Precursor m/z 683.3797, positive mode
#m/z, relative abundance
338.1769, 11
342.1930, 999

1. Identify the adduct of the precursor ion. [2M+H]+
2. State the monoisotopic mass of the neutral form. 341.1852
3. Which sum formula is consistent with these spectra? C18H23N5O2
4. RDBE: 10
5. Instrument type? Bruker timsTOF Pro 2
6. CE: 40 eV
7. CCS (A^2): 250.1
